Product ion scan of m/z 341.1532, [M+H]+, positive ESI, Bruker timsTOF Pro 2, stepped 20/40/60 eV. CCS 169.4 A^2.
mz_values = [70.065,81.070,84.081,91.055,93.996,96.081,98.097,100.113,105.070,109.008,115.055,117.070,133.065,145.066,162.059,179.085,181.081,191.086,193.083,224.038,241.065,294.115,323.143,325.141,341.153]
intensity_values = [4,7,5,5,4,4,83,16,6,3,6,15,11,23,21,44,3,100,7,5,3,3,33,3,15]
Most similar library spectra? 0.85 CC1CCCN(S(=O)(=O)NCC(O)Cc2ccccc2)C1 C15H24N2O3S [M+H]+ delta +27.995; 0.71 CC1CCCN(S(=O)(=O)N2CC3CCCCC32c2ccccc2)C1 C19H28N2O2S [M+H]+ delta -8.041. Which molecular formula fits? C16H24N2O4S. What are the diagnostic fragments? 91.055 = benzyl/tropylium. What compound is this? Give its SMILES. CC1CCCCN1S(=O)(=O)NCC(Cc1ccccc1)C(=O)O.
